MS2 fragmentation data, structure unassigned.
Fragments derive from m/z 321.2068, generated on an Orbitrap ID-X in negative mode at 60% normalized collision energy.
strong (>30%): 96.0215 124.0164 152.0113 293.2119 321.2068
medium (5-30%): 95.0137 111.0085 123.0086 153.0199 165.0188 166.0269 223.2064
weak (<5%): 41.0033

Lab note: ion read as [M-H]-, so M = 321.2068 + 1.0073 = 322.2141 Da.
5 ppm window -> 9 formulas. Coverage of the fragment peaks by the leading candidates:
C17H32F2OS -0.4 ppm, 82%
C19H30O4 -1.0 ppm, 99%
C13H31N4O3P +2.2 ppm, 16%
C12H30N6O2S -3.2 ppm, 28%
C12H27FN6O3 +3.8 ppm, 43%
No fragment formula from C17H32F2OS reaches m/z 96.0215, yet C19H30O4 explains it as C5H4O2-.
C19H30O4 accounts for the largest share of fragment intensity and is selected (-1.0 ppm, RDBE 5).
So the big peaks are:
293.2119 C18H29O3-, loss of carbon monoxide (CO)
223.2064 C15H27O-, loss of C4H2O3
166.0269 C8H6O4-, loss of C11H23
165.0188 C8H5O4-, loss of C11H24
152.0113 C7H4O4-, loss of C12H25
124.0164 C6H4O3-, loss of C13H25O
123.0086 C6H3O3-, loss of C13H26O
111.0085 C5H3O3-, loss of C14H26O
96.0215 C5H4O2-, loss of C14H25O2
These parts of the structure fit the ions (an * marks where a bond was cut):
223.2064 *C(O)=C(*)CCCCCCCCCCCCC
166.0269 *CCC1=C(O)C(=O)C=C(O)C1=O
165.0188 *CCC1=C(O)C(=O)C=C(O)C1=O
152.0113 *CC1=C(O)C(=O)C=C(O)C1=O
What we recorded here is Rapanone, with formula C19H30O4 and SMILES C1(=O)C(O)=CC(=O)C(O)=C1CCCCCCCCCCCCC.
Class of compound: Organic oxygen compounds > Organooxygen compounds
